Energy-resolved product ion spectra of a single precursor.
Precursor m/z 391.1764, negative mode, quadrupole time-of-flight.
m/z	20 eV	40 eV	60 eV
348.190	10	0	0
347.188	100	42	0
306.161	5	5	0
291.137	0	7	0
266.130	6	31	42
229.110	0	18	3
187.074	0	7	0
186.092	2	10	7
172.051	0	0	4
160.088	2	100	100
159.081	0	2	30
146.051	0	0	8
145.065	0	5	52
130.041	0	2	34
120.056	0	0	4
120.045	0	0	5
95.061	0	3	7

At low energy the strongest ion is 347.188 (C21H23N4O-), but at high energy 160.088 (C9H10N3-) outgrows it.
{"adduct": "[M-H]-", "fragments": "347.188 C21H23N4O-, 229.110 C12H13N4O-, 186.092 C12H12NO-, 160.088 C9H10N3-, 159.081 C11H11O-, 145.065 C10H9O-", "formula": "C22H24N4O3", "smiles": "Cc1cc(C)n2nc(C)c(C(=O)N3CCC(C(=O)O)(c4ccccc4)CC3)c2n1"}
